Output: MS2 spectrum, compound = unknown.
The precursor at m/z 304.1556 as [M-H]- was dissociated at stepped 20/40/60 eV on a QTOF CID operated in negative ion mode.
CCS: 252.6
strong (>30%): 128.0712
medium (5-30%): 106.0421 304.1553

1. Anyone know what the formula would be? C17H23NO4
2. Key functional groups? carboxylic acid, amide, benzene ring, pyrrolidine
3. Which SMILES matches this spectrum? CC(C)Oc1ccccc1CC(=O)N1CCC(C)(C(=O)O)C1
